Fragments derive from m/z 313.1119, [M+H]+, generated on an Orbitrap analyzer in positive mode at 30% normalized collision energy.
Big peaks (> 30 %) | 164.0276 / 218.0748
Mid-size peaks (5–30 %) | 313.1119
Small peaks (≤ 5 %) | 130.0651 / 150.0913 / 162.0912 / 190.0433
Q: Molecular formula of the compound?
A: C16H16N4OS
Q: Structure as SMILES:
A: c1ccc(OCC2CCN(c3ncnc4sccc34)C2)nc1
